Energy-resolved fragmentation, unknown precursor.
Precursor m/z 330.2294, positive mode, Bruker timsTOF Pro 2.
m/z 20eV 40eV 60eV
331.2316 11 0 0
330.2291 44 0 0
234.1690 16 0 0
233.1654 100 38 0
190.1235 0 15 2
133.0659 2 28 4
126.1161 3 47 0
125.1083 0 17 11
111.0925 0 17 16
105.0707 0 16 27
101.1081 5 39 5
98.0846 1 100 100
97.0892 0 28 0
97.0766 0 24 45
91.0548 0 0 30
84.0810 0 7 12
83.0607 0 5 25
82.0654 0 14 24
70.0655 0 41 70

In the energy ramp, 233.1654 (C14H21N2O+) starts as the base peak and 98.0846 (C5H10N2+) ends as it.
Which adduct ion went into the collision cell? [M+H]+. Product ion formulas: 233.1654 C14H21N2O+, 190.1235 C12H16NO+, 133.0659 C9H9O+, 126.1161 C7H14N2+, 125.1083 C7H13N2+, 111.0925 C6H11N2+, 105.0707 C8H9+, 101.1081 C5H13N2+. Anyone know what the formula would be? C18H27N5O. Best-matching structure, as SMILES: Cc1cccc(OCCN2CCN(Cc3nnc(C)n3C)CC2)c1. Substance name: 1-[(4,5-dimethyl-4H-1,2,4-triazol-3-yl)methyl]-4-[2-(3-methylphenoxy)ethyl]piperazine.
